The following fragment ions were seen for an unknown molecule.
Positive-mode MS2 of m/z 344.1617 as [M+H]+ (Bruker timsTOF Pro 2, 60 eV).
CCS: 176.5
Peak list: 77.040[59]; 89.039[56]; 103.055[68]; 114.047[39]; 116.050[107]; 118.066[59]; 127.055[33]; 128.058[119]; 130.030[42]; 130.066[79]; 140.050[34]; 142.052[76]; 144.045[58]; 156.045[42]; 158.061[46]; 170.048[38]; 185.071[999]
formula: C18H21N3O4
smiles: COCC1(C(=O)O)CCCN1C(=O)c1cnn(C)c1-c1ccccc1
name: 2-(methoxymethyl)-1-(1-methyl-5-phenyl-1H-pyrazole-4-carbonyl)pyrrolidine-2-carboxylic acid
